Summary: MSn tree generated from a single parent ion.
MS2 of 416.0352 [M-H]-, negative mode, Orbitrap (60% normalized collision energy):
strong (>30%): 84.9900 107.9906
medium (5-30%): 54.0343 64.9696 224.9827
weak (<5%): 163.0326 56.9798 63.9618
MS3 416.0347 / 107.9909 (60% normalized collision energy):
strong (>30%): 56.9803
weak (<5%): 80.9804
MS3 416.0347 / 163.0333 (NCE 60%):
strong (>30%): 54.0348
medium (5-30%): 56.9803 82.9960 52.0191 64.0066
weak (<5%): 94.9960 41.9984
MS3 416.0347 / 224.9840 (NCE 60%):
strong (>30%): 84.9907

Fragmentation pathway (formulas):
C16H13F3N3O3S2-, minus C11H11F3N2O3S gives C5H2NS-
C16H13F3N3O3S2-, minus C8H6F3NO3S gives C8H7N2S-
C16H13F3N3O3S2-, minus C9H9N3S gives C7H4F3O3S-
{"formula": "C16H14F3N3O3S2", "smiles": "Cn1nc(-c2cccs2)cc1CNS(=O)(=O)c1ccc(OC(F)(F)F)cc1"}
